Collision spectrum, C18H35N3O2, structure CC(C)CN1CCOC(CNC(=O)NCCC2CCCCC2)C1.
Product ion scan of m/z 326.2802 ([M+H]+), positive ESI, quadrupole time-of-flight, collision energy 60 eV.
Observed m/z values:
peak	ProductMz	int	Annotation
1	70.065	39	C4H8N+
2	72.081	17	C4H10N+
3	74.060	66	C3H8NO+
4	88.076	72	C4H10NO+
5	98.060	100	C5H8NO+
6	100.076	84	C5H10NO+
7	100.112	17	C6H14N+
8	130.123	57	C7H16NO+
9	142.124	27	C8H16NO+
10	143.082	35	C6H11N2O2+
11	144.139	20	C8H18NO+
12	156.139	89	C9H18NO+
